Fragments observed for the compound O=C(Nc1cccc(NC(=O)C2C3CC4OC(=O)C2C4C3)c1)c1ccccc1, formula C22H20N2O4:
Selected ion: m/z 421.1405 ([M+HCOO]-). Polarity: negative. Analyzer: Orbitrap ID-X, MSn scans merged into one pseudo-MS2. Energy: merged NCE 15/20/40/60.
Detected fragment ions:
265.0976|1000 C16H13N2O2-
375.1346|875 C22H19N2O4-
211.0872|545 C13H11N2O-
187.0510|385
133.0407|157 C7H5N2O-
159.0562|131 C9H7N2O-
120.0455|102 C7H6NO-
41.9984|95 CNO-
